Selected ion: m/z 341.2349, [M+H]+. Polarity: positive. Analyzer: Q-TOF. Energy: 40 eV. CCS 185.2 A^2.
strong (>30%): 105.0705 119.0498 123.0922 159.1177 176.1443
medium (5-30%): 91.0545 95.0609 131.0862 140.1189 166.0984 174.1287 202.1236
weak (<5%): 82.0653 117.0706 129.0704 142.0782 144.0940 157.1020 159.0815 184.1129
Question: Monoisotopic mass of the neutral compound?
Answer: 340.2263
Question: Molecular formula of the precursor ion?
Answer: C20H29N4O+
Question: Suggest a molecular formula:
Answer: C20H28N4O
Question: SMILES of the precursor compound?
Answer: c1(C)ccc(C2CCCCN2C(=O)NC(C)Cc2cc(C)[nH]n2)cc1
